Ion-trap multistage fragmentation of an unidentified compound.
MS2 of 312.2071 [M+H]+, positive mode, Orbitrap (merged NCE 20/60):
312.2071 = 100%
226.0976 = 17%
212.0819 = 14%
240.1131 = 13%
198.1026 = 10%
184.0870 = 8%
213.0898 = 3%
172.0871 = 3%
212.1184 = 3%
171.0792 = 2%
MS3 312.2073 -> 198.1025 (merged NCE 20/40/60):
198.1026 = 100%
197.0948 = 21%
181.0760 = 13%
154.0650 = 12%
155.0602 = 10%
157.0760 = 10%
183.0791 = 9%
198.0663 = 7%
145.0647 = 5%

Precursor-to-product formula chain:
C19H26N3O+ -(C7H14O)-> C12H12N3+
- Chemical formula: C19H25N3O
- What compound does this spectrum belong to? 2-amino-5-butyl-4-(furan-2-yl)-6-pentylpyridine-3-carbonitrile
- Predicted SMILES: CCCCCc1nc(N)c(C#N)c(-c2ccco2)c1CCCC
